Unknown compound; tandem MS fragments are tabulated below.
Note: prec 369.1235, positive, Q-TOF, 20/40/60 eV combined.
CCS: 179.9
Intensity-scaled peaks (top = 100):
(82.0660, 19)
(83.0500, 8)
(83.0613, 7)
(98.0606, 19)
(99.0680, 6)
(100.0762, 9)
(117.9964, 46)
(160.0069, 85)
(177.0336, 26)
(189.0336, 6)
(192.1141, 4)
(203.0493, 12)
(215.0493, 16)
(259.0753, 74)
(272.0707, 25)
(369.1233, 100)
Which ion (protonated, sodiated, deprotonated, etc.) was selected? [M+H]+
Exact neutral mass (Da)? 368.1154
Which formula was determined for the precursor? C15H21N4O5S+
Peak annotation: 259.0753 C10H15N2O4S+, 160.0069 C5H6NO3S+, 117.9964 C3H4NO2S+
What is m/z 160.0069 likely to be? C5H6NO3S+
From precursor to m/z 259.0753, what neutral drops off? C5H6N2O
Molecular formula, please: C15H20N4O5S
From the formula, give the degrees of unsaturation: 8
Which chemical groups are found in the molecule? sulfonamide
In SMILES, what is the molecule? Cc1noc(C)c1S(=O)(=O)NCC1CCC(c2nc(C3CC3)no2)O1
